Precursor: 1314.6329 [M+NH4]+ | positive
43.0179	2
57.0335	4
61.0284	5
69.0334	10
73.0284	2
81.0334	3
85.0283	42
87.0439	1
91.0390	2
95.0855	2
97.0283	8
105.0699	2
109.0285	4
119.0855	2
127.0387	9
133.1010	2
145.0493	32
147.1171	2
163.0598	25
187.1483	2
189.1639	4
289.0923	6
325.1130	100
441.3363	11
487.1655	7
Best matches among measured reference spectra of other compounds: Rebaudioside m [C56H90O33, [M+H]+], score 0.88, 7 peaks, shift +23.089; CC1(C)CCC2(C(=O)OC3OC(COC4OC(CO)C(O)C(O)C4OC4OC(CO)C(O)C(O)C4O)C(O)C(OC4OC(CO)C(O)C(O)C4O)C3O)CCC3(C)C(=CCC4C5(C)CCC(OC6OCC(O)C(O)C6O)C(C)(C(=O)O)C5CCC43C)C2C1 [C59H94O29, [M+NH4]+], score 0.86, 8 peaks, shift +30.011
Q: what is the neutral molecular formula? C60H96O30
The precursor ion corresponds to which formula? C60H100NO30+
Annotate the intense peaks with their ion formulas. 325.1130 C12H21O10+; 163.0598 C6H11O5+; 145.0493 C6H9O4+; 85.0283 C4H5O2+; 69.0334 C4H5O+
What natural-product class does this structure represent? Terpenoids / Triterpenoids / Oleanane triterpenoids
Annotated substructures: ester, alcohol, glycoside
Deduced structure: CC1(C)CCC2(C(=O)OC3OC(COC4OC(CO)C(O)C(O)C4OC4OC(CO)C(O)C(O)C4O)C(O)C(OC4OC(CO)C(O)C(O)C4O)C3O)CCC3(C)C(=CCC4C5(C)CCC(O)C(C)(C(=O)OC6OC(CO)C(O)C(O)C6O)C5CCC43C)C2C1
Typical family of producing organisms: Caryophyllaceae
Which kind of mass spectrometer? Orbitrap ID-X, MSn scans merged into one pseudo-MS2
CE: stepped or merged NCE 15/20/40/60
